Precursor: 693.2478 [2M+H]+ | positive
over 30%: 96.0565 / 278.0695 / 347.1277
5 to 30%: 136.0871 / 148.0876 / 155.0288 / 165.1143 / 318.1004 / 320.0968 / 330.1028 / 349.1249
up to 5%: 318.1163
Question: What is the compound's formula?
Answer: C17H19ClN4O2
Question: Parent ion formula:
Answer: C34H39Cl2N8O4+
Question: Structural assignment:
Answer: COc1cccc(Cl)c1CC(=O)Nc1ccc(C2CCCN2)nn1
Question: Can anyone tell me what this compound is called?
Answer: 2-(2-chloro-6-methoxyphenyl)-N-[6-(pyrrolidin-2-yl)pyridazin-3-yl]acetamide
Question: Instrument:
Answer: Bruker timsTOF Pro 2
Question: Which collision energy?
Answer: 60 eV
Question: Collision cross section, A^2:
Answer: 253.1
